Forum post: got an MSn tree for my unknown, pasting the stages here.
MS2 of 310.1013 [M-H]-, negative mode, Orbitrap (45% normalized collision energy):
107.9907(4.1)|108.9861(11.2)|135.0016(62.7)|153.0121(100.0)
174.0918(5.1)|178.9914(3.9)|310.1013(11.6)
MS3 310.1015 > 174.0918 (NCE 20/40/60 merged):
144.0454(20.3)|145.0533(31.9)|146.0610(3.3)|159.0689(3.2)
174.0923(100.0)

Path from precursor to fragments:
C17H16N3OS- -(C6H4N2S)-> C11H12NO-
1. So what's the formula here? C17H17N3OS
2. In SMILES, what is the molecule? CCC(C)c1ccccc1NC(=O)c1ccc2nsnc2c1
3. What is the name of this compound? N-[2-(butan-2-yl)phenyl]-2,1,3-benzothiadiazole-5-carboxamide
